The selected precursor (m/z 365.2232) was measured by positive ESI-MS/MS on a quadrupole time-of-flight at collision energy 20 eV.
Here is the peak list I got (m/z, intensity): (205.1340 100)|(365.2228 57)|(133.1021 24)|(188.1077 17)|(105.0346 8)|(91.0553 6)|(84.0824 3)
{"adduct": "[M+H]+", "formula": "C23H28N2O2", "smiles": "CC(C)C(C(=O)NC1CCN(C(=O)c2ccccc2)CC1)c1ccccc1"}
